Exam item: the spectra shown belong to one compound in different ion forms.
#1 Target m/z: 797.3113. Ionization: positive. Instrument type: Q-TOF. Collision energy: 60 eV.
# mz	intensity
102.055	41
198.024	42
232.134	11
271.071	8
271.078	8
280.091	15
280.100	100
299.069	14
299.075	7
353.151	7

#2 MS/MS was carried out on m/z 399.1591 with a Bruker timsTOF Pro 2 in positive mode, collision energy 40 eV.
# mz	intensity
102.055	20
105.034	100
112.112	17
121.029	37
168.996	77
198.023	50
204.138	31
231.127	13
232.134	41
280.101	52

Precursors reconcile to 398.1520 from 797.3113 as [2M+H]+, 398.1518 from 399.1591 as [M+H]+.
{"formula": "C18H26N2O6S", "fragments": "from the [2M+H]+ precursor, 353.151 C17H25N2O4S+, 299.069 C12H15N2O5S+, 280.100 C14H18NO3S+, 102.055 C4H8NO2+", "smiles": "c1(S(=O)(=O)N(C)C2CCCCC2)cccc(C(=O)NC(C(=O)O)C(C)O)c1", "name": "2-({3-[cyclohexyl(methyl)sulfamoyl]phenyl}formamido)-3-hydroxybutanoic acid"}
